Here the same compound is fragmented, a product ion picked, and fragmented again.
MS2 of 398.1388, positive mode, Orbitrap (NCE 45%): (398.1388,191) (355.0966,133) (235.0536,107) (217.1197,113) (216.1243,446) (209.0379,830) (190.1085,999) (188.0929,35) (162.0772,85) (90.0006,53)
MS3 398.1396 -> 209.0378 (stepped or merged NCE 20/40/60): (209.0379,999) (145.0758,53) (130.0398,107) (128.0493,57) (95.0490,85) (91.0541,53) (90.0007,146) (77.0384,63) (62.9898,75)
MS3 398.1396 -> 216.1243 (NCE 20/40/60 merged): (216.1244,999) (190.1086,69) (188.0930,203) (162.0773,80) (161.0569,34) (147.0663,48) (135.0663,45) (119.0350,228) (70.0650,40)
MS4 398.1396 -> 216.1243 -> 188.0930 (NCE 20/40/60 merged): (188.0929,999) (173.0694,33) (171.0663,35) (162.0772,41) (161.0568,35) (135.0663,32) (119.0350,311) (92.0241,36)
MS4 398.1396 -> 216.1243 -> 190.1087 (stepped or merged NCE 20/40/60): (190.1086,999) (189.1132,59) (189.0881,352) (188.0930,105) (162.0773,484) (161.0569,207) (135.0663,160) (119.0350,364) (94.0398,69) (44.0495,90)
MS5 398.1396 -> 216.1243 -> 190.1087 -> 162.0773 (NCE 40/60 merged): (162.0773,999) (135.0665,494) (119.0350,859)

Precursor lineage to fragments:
C18H20N7O2S+ -(C9H11N5)-> C9H9N2O2S+
C18H20N7O2S+ -(C7H6N2O2S)-> C11H14N5+ -(C2H4)-> C9H10N5+
C18H20N7O2S+ -(C7H6N2O2S)-> C11H14N5+ -(C2H2)-> C9H12N5+ -(C2H4)-> C7H8N5+
1. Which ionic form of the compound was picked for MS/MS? [M+H]+
2. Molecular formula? C18H19N7O2S
3. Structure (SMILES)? O=S1(=O)N=C(N2CCN(c3ncnc4c3ncn4CC)CC2)c2ccccc21
